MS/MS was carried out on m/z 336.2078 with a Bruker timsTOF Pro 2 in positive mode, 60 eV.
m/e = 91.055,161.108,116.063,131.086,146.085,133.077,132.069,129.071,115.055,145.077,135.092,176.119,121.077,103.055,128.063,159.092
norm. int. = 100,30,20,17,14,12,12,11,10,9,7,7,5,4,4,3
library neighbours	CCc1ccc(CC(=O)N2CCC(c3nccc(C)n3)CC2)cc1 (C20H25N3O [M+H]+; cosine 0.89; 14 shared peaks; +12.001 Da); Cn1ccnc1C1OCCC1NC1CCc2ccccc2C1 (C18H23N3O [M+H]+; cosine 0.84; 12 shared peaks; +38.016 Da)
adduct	[M+H]+
candidate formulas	C21H25N3O (+2.3 ppm), C13H29N5O3S (+4.2 ppm), C17H31ClFNO2 (-6.6 ppm), C10H25N9O4 (-7.2 ppm); 19 CHNOPSFCl formulas within 10 ppm
formula	C21H25N3O
precursor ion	C21H26N3O+
fragments	161.108 C10H13N2+; 146.085 C9H10N2+; 133.077 C8H9N2+; 132.069 C8H8N2+; 131.086 C10H11+; 129.071 C10H9+; 116.063 C9H8+; 91.055 C7H7+
diagnostic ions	91.055 = benzyl/tropylium
smiles	C=CCC(C(=O)N1CCC(c2nccc(C)n2)CC1)c1ccccc1
name	1-[4-(4-methylpyrimidin-2-yl)piperidin-1-yl]-2-phenylpent-4-en-1-one
